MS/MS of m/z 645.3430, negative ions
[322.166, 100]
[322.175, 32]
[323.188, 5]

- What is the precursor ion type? [2M-H]-
- Neutral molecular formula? C18H21N5O
- What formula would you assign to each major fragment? 322.166 C18H20N5O-
- double_bond_equivalents: 11
- Which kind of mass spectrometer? Bruker timsTOF Pro 2
- Energy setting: 20 eV
- CCS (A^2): 244.6
